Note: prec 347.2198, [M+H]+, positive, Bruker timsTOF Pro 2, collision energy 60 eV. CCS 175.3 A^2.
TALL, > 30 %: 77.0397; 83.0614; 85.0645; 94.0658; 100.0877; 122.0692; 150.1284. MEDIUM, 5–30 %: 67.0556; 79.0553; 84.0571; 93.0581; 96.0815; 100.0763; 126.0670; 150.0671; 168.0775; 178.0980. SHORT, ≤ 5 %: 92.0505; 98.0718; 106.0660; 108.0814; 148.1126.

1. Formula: C17H26N6O2
2. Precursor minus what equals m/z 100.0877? C13H17N3O2
3. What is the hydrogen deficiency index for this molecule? 8
4. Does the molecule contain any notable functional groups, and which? amide
5. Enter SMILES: CC(=O)N(C)CCc1noc(C2CCc3nnn(CC(C)C)c3C2)n1
